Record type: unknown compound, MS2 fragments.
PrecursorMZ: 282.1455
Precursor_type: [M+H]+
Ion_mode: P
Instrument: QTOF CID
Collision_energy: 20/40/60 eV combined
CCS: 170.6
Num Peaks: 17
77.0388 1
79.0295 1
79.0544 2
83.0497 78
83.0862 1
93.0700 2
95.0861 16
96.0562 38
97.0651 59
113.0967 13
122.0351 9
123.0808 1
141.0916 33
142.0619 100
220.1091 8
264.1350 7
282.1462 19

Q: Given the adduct [M+H]+, what is the neutral mass? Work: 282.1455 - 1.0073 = 281.1382 Da.
Candidates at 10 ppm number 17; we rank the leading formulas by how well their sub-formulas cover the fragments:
C13H19N3O4 +2.4 ppm, 100%
C11H24NO5P -3.5 ppm, 98%
C11H21F2N3OS +3.1 ppm, 97%
C10H20FN3O5 -1.7 ppm, 95%
C13H19F4NO -7.3 ppm, 90%
Rather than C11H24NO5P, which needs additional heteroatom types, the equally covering C13H19N3O4 is selected (+2.4 ppm, RDBE 6).
Proposed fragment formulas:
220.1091 C11H14N3O2+, loss of C2H6O2
142.0619 C5H8N3O2+, loss of C8H12O2
141.0916 C8H13O2+, loss of C5H7N3O2
122.0351 C5H4N3O+, loss of C8H16O3
113.0967 C7H13O+, loss of C6H7N3O3
97.0651 C6H9O+, loss of C7H11N3O3
96.0562 C4H6N3+, loss of C9H14O4
95.0861 C7H11+, loss of C6H9N3O4
83.0497 C5H7O+, loss of C8H13N3O3
Top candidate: 2-{3-[2-(oxan-4-yl)propanamido]-1H-pyrazol-1-yl}acetic acid, C13H19N3O4, SMILES CC(C(=O)Nc1ccn(CC(=O)O)n1)C1CCOCC1
